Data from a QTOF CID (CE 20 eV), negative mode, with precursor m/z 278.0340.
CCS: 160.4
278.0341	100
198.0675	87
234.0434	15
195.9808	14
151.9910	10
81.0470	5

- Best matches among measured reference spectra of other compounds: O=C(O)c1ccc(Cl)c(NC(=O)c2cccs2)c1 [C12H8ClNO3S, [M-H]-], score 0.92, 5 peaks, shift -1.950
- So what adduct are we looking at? [M-H]-
- Candidate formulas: C12H10ClN3O3 (+0.7 ppm), C9H11ClFN3O4 (-3.4 ppm), C7H11Cl2N7O (+3.8 ppm), C5H12F3N5OS2 (-8.1 ppm); 44 CHNOPSFCl formulas within 10 ppm
- Chemical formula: C12H10ClN3O3
- Elemental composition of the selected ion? C12H9ClN3O3-
- Top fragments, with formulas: 234.0434 C11H9ClN3O-; 198.0675 C11H8N3O-; 195.9808 C8H3ClNO3-; 151.9910 C7H3ClNO-; 81.0470 C4H5N2-
- Give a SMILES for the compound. Cn1nccc1C(=O)Nc1cc(Cl)cc(C(=O)O)c1
